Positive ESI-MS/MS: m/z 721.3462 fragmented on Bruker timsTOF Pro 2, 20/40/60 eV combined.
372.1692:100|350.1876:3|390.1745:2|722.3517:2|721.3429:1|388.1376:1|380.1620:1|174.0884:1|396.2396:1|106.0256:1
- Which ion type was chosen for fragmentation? [2M+Na]+
- Top-ranked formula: C21H23N3O2
- Which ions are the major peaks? 372.1692 C21H23N3NaO2+
- What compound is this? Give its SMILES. O=C1CCC(C(=O)N2CCCN(Cc3ccccc3)c3ccccc32)N1
